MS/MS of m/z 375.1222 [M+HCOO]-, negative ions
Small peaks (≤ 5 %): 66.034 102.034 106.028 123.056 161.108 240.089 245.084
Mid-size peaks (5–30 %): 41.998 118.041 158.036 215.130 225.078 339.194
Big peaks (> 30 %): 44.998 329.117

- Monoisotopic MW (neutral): 330.1241
- Which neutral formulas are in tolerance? C15H15FN6O2 (-0.2 ppm), C17H18F4O2 (-0.9 ppm), C18H14N6O (+3.3 ppm), C14H19F5O3 (-4.4 ppm); 34 CHNOPSFCl formulas within 5 ppm
- MolecularFormula: C15H15FN6O2
- Composition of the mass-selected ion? C16H16FN6O4-
- Informative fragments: 41.998 = cyanate
- Groups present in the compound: amide; benzene ring; pyrrolidine
- Report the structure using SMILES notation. c1ccc2c(c1)nnn2CC(=O)N1CC(F)CC1c1nc(C)no1
- Instrument: Orbitrap ID-X
- CE: NCE 15/20/60 merged
